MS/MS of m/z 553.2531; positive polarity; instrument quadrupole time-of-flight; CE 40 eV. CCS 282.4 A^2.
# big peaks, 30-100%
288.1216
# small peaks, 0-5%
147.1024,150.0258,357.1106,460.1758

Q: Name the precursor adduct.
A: [2M+Na]+
Q: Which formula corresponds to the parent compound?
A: C14H19NO4
Q: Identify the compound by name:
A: 3-[1-(5-methylfuran-2-carbonyl)piperidin-2-yl]propanoic acid
Q: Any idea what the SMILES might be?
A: Cc1ccc(C(=O)N2CCCCC2CCC(=O)O)o1
